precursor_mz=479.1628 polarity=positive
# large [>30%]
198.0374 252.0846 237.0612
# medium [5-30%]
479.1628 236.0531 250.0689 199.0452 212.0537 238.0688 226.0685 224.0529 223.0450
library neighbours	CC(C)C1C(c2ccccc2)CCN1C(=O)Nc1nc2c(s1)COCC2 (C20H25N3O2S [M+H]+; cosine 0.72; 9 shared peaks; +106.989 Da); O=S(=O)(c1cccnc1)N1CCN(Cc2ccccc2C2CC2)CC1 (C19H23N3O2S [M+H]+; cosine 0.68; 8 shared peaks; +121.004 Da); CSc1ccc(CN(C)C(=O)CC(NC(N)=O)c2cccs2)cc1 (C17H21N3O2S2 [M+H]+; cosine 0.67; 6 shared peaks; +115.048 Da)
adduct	[M]+
formula	C30H27N2S2+
fragments	252.0846 C16H14NS+; 237.0612 C15H11NS+; 198.0374 C12H8NS+
smiles	c1cc2sc(C=C(C)C=C3Sc4ccc5ccccc5c4N3CC)[n+](CC)c2c2ccccc12
instrument	Orbitrap ID-X
collision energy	stepped or merged NCE 20/45/60
